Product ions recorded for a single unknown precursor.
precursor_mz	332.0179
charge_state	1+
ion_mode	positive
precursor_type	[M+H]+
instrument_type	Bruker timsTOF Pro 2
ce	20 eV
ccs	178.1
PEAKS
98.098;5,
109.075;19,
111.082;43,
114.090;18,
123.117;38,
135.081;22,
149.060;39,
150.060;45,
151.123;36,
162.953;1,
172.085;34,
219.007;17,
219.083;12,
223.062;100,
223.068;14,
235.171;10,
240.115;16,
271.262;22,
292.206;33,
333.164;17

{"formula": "C13H14ClNO3S2", "smiles": "COc1ccccc1CCNS(=O)(=O)c1ccc(Cl)s1"}
